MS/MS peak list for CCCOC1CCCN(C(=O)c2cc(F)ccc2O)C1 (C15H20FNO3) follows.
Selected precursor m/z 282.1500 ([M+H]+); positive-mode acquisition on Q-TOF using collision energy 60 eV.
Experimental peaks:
mz,abundance
84.081,100
83.030,74
139.020,42
111.025,39
CCS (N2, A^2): 161.7
